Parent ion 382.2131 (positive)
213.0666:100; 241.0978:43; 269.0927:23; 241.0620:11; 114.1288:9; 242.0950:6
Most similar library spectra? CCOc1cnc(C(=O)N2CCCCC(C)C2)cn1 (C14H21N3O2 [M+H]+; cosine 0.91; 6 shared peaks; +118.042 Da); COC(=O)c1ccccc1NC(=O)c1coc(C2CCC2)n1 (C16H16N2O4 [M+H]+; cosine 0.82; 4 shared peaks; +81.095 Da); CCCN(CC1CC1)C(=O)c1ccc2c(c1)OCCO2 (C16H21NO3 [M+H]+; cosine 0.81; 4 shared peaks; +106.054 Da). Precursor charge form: [M+H]+. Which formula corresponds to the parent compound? C22H27N3O3. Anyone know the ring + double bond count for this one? 11. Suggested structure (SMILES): C1CCCCC1N(C)C(=O)c1ccccc1NC(=O)c1coc(C2CCC2)n1. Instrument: Bruker timsTOF Pro 2. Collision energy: 40 eV. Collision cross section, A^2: 198.2.
